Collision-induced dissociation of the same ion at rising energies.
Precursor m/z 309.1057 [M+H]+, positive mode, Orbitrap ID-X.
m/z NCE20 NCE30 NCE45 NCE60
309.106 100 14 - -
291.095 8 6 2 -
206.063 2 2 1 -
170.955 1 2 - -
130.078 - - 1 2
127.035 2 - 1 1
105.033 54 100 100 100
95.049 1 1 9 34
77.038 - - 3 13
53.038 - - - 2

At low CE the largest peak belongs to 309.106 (C18H17N2OS+); by high CE, 105.033 (C7H5O+) is largest.
Q: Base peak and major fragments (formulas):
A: 105.033 C7H5O+; 77.038 C6H5+
Q: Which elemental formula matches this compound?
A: C18H16N2OS
Q: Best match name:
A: INH1
Q: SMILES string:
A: Cc1ccc(-c2csc(NC(=O)c3ccccc3)n2)c(C)c1
